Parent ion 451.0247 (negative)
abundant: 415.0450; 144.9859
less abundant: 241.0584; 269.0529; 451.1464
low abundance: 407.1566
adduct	[M+Cl]-
candidate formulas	C14H19Cl2FN2O7 (-0.1 ppm), C18H13ClF4N2O3 (+0.5 ppm), C18H14Cl2N6O2 (-0.6 ppm), C27H7F3N2 (-2.0 ppm), C18H9N8O3P (+4.3 ppm); 146 CHNOPSFCl formulas within 5 ppm
formula	C18H13ClF4N2O3
fragments	144.9859 C6H3ClFO-
smiles	CC(O)(COc1ccc(Cl)c(F)c1)C(=O)Nc1ccc(C#N)c(C(F)(F)F)c1
name	S-23
instrument	Orbitrap ID-X
collision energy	NCE 20
